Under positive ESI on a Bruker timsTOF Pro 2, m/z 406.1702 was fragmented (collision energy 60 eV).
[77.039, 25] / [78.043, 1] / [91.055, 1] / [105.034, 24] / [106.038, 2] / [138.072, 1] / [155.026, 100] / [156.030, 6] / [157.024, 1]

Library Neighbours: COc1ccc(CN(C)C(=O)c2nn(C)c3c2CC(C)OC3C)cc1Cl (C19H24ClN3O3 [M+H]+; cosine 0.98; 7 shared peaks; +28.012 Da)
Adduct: [M+H]+
Neutral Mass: 405.1619
Candidate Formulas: C21H25ClFN3O2 (+2.4 ppm), C16H30F3NO3S2 (+2.5 ppm), C20H25FN3O3P (+2.9 ppm), C18H23N5O6 (-4.7 ppm); 119 CHNOPSFCl formulas within 10 ppm
Formula: C21H25ClFN3O2
Fragments: 155.026 C8H8ClO+
Rdbe: 10
Name: 3-{[(3-chloro-4-methoxyphenyl)methyl]amino}-1-[4-(4-fluorophenyl)piperazin-1-yl]propan-1-one
Smiles: COc1ccc(CNCCC(=O)N2CCN(c3ccc(F)cc3)CC2)cc1Cl
